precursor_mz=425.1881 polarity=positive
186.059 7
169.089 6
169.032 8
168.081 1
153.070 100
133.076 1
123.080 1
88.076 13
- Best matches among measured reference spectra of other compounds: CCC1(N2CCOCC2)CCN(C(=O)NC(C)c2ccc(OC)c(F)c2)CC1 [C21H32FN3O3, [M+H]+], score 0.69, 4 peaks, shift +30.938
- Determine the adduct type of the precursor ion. [M+H]+
- Formula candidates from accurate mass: C25H29O4P (+1.1 ppm), C15H32Cl2F2N4O3 (-2.7 ppm), C24H28N2O3S (-2.9 ppm); 76 CHNOPSFCl formulas within 5 ppm
- What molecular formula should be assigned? C24H28N2O3S
- MS2 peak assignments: 186.059 C8H12NO2S+; 169.032 C8H9O2S+; 153.070 C12H9+; 88.076 C4H10NO+
- List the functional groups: tertiary amine, sulfonamide, benzene ring, morpholine
- Structure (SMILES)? Cc1ccc(S(=O)(=O)NCC(c2cccc3ccccc23)N2CCOCC2)cc1C
- Instrument: Orbitrap ID-X
- Collision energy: NCE 30%
